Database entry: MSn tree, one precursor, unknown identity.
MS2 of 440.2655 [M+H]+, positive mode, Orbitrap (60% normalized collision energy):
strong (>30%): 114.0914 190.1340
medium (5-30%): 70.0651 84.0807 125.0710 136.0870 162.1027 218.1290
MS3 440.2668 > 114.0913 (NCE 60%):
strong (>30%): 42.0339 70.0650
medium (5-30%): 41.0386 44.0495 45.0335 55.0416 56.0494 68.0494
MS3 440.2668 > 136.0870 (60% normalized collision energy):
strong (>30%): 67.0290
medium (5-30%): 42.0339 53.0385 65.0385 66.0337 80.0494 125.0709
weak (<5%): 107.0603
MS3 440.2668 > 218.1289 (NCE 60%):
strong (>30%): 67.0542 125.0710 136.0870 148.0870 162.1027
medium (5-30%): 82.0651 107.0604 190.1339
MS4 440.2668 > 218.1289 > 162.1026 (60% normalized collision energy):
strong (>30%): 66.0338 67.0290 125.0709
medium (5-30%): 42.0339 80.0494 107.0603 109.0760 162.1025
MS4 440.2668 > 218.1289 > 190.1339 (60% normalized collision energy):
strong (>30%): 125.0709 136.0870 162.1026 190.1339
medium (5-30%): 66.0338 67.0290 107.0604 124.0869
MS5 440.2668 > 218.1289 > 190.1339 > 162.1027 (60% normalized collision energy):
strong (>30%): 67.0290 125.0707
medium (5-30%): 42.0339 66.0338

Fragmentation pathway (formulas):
C24H34N5O3+ -(C18H22N4O2)-> C6H12NO+
C24H34N5O3+ -(C17H24N2O3)-> C7H10N3+
C24H34N5O3+ -(C12H18N2O2)-> C12H16N3O+ -(C3H4O)-> C9H12N3+
C24H34N5O3+ -(C12H18N2O2)-> C12H16N3O+ -(CO)-> C11H16N3+ -(C2H4)-> C9H12N3+
What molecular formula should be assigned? C24H33N5O3. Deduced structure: Cc1cc(C)nc(N2CCCC(C(=O)Nc3ccccc3OCCN3CCOCC3)C2)n1. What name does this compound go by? EiM08-38574.
